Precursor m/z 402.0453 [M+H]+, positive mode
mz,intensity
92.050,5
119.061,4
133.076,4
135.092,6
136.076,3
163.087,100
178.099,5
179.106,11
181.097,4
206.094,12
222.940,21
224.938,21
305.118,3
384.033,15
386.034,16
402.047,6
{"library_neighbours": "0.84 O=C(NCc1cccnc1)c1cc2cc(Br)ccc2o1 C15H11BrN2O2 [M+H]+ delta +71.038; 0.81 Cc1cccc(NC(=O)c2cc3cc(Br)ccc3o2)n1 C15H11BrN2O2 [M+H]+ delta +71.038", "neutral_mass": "401.0375", "formula": "C18H16BrN3O3", "fragments": "384.033 C18H15BrN3O2+, 222.940 C9H4BrO2+, 206.094 C10H12N3O2+, 178.099 C9H12N3O+, 163.087 C9H11N2O+, 135.092 C8H11N2+, 133.076 C8H9N2+, 119.061 C7H7N2+", "neutral_losses": "H2O (water) to 384.033", "smiles": "O=C(Nc1ccc(N2CCOCC2)cn1)c1cc2cccc(Br)c2o1", "instrument": "Bruker timsTOF Pro 2", "collision_energy": "40 eV", "ccs": "190.4"}
